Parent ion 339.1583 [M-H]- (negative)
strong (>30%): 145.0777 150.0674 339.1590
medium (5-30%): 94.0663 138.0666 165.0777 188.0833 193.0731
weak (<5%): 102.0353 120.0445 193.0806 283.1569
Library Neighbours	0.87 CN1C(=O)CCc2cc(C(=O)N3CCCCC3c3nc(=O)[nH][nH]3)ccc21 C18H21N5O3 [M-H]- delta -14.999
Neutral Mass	340.1648
Formula	C17H20N6O2
Fragments	193.0731 C8H9N4O2-, 188.0833 C10H10N3O-, 165.0777 C7H9N4O-, 150.0674 C7H8N3O-, 145.0777 C9H9N2-, 138.0666 C6H8N3O-, 94.0663 C6H8N-
Smiles	CN(C)c1cc(C#N)cc(C(=O)N2CCCCC2c2nc(=O)[nH][nH]2)c1
Instrument	Bruker timsTOF Pro 2
Collision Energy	40 eV
Ccs	183.9
